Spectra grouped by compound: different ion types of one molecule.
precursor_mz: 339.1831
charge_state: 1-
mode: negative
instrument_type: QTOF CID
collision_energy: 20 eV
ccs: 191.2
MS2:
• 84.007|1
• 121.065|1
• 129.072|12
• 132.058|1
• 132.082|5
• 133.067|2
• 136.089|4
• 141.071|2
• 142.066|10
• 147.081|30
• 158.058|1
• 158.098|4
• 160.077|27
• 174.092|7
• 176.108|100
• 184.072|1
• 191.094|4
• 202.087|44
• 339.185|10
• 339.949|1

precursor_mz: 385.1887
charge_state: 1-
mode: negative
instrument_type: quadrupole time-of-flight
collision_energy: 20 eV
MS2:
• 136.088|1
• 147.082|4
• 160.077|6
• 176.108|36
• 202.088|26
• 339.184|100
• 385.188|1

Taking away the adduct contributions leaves 340.1904 from 339.1831 as [M-H]-, 340.1905 from 385.1887 as [M+HCOO]-.
Q: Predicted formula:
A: C19H24N4O2
Q: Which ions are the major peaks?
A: from the [M-H]- precursor, 202.087 C12H12NO2-, 176.108 C11H14NO-, 160.077 C10H10NO-, 147.081 C10H11O-, 129.072 C10H9-
Q: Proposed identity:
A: 1-(3-cyclopropyl-1-methyl-1H-pyrazol-4-yl)-3-{[(1s,3s)-3-hydroxy-1-phenylcyclobutyl]methyl}urea
Q: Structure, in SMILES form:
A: Cn1cc(NC(=O)NCC2(c3ccccc3)CC(O)C2)c(C2CC2)n1
